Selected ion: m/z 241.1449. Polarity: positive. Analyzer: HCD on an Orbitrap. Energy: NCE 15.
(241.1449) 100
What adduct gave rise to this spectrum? [M+H]+
What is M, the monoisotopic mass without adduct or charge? 240.1375
Q: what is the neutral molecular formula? C14H16N4
Resolved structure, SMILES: CC(C)Cn1cnc2c(N)nc3ccccc3c21
Name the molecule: Imiquimod
